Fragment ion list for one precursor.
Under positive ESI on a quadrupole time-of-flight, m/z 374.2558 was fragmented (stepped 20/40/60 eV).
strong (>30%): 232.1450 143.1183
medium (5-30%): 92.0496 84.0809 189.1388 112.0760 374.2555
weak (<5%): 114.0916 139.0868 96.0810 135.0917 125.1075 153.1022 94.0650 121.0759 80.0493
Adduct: [M+H]+
Formula: C20H31N5O2
Smiles: CNC(=O)C1CCCN(C(=O)NCC2CCN(Cc3ccncc3)CC2)C1
